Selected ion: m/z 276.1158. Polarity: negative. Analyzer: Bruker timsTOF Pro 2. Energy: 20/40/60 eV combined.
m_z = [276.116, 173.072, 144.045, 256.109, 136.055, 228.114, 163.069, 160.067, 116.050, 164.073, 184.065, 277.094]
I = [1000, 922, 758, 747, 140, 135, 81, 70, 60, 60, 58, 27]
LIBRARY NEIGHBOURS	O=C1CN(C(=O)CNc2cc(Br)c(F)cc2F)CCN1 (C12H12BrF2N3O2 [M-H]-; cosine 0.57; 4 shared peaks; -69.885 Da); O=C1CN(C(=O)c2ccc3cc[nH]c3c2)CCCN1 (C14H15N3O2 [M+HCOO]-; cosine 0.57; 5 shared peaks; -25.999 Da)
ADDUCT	[M-H]-
NEUTRAL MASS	277.1227
FORMULA	C14H16FN3O2
FRAGMENTS	256.109 C14H14N3O2-; 173.072 C10H9N2O-; 144.045 C9H6NO-
SMILES	O=C1CCC(C(=O)Nc2ccc3c(c2F)CCNC3)N1
NAME	N-(5-fluoro-1,2,3,4-tetrahydroisoquinolin-6-yl)-5-oxopyrrolidine-2-carboxamide
